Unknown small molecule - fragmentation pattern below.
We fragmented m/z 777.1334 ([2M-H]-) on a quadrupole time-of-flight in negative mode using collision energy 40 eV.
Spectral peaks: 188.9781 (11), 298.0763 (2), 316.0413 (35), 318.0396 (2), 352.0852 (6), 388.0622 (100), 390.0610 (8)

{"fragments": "388.0622 C16H19ClNO6S-; 316.0413 C13H15ClNO4S-; 188.9781 C7H6ClO2S-", "formula": "C16H20ClNO6S", "groups": "carboxylic acid, amide, benzene ring, aryl chloride", "smiles": "CS(=O)(=O)c1ccc(Cl)c(C(=O)N(CCC(=O)O)C2CCOCC2)c1"}
